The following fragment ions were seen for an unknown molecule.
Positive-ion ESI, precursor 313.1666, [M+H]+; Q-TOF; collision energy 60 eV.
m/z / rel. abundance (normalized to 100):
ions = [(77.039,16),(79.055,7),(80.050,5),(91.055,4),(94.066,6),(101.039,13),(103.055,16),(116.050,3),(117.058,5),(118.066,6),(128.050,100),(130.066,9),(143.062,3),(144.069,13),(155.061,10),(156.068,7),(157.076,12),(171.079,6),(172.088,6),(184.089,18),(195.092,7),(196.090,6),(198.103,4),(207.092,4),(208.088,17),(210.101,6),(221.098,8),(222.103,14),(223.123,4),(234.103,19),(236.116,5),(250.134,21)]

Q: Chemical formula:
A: C17H20N4O2
Q: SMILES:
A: NC(=O)CC1(O)CCCN(c2cnc(-c3ccccc3)cn2)C1
